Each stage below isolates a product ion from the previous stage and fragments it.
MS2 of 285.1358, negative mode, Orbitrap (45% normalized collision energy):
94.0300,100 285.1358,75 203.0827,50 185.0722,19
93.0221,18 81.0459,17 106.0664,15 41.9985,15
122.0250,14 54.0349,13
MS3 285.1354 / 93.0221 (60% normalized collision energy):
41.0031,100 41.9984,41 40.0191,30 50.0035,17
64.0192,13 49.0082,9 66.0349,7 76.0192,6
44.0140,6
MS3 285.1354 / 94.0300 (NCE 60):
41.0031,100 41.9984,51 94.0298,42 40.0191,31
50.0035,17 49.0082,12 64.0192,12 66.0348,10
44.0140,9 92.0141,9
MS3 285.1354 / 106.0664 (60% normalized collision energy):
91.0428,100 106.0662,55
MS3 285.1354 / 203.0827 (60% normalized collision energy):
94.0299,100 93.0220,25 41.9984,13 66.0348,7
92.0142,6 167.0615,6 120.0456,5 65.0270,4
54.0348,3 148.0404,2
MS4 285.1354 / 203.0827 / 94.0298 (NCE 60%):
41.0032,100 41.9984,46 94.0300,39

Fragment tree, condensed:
C15H17N4O2-, minus C10H14N3O gives C5H3NO-
C15H17N4O2-, minus C10H13N3O gives C5H4NO-
C15H17N4O2-, minus C8H9N3O2 gives C7H8N-
C15H17N4O2-, minus C4H6N2 gives C11H11N2O2-, minus C6H7NO gives C5H4NO-
What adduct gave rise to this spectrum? [M-H]-
Determine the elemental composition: C15H18N4O2
Structure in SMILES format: Cn1nccc1C1CCCCN1C(=O)c1ccc[nH]c1=O
